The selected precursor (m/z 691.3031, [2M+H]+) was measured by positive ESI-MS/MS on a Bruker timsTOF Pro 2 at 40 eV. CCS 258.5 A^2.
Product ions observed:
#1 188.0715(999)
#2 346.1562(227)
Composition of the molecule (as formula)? C21H19N3O2
Write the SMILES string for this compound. CC1(C)C(=O)Nc2cc(C(=O)NC3(c4cccc(C#N)c4)CC3)ccc21
